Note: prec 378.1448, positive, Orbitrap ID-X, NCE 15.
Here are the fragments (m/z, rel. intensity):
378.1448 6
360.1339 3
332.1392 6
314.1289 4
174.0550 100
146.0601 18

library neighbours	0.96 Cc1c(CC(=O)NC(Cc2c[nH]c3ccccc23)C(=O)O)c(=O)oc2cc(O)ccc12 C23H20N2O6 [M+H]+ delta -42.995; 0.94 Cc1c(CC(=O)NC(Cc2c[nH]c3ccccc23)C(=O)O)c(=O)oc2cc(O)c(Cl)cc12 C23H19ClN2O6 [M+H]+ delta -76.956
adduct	[M+H]+
neutral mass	377.1376
formula	C21H19N3O4
fragments	360.1339 C21H18N3O3+, 332.1392 C20H18N3O2+, 314.1289 C20H16N3O+, 174.0550 C10H8NO2+, 146.0601 C9H8NO+
class	Carboxylic acids and derivatives / Amino acids, peptides, and analogues
smiles	C1(=O)c2ccccc2CN1CC(=O)NC(Cc1c[nH]c2ccccc12)C(=O)O
